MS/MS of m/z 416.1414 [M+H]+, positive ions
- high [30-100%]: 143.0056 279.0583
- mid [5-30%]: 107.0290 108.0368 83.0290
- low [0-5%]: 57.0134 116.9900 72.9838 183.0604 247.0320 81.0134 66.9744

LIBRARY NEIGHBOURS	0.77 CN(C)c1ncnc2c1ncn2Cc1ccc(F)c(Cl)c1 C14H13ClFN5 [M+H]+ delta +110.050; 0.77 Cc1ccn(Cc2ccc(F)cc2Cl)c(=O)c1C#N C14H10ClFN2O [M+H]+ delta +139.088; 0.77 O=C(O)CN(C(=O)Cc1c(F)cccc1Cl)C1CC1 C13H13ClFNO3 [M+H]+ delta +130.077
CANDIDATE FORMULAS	C14H24F6NO4P (-1.4 ppm), C23H23ClFNO3 (-2.2 ppm), C17H28Cl2FNO5 (+3.1 ppm), C16H23ClFN7OS (-3.9 ppm), C17H21N9S2 (-4.8 ppm); 88 CHNOPSFCl formulas within 5 ppm
FORMULA	C23H23ClFNO3
SMILES	c1(CNCC(O)c2ccccc2)ccc(OCc2c(F)cccc2Cl)c(OC)c1
INSTRUMENT	Orbitrap ID-X, MSn scans merged into one pseudo-MS2
COLLISION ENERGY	NCE 15/20/40/60 merged
